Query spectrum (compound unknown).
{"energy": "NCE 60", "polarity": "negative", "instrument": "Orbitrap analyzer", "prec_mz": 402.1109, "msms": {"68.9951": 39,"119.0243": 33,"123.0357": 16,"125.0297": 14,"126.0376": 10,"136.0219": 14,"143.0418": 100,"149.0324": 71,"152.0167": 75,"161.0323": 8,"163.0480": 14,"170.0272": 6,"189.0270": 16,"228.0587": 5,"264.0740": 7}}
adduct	[M-H]-
formula	C17H20F3N3O3S
smiles	O(C(=O)c1c(NC(=O)Cn2nc(C(F)(F)F)cc2C)sc(C)c1C)C(C)C
